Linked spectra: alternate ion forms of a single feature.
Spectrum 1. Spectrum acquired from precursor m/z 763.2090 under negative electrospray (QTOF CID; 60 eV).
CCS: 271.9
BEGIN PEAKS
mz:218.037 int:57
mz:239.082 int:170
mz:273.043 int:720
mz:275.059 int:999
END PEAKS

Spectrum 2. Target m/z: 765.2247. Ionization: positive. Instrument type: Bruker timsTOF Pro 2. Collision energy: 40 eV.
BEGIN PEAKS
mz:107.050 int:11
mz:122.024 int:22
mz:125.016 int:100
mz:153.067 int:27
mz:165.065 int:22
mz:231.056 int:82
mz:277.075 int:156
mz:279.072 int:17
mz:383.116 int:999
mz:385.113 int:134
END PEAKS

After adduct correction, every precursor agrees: 382.1081 from 763.2090 as [2M-H]-; 382.1087 from 765.2247 as [2M+H]+.
formula	C21H19ClN2O3
fragments	from the [2M-H]- precursor, 275.059 C14H12ClN2O2-, 273.043 C14H10ClN2O2-, 239.082 C14H11N2O2-, 218.037 C12H9ClNO-
smiles	c1c(C(=O)N(C)Cc2ccc(O)cc2)ccc(=O)n1Cc1ccccc1Cl
